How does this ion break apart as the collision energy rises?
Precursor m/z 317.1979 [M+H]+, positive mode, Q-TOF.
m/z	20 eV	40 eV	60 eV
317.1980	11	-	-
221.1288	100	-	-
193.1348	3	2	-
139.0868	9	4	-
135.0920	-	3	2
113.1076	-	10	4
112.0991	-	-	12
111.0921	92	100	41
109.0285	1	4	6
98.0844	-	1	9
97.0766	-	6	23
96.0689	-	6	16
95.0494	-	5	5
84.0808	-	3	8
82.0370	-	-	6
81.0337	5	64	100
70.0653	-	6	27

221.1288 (C12H17N2O2+) dominates at low energy and 81.0337 (C5H5O+) at high energy.
1. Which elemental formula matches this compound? C17H24N4O2
2. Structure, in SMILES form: Cc1cc(C)n(Cc2ccc(C(=O)N3CCN(C)CC3C)o2)n1
3. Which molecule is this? 1-{5-[(3,5-dimethyl-1H-pyrazol-1-yl)methyl]furan-2-carbonyl}-2,4-dimethylpiperazine
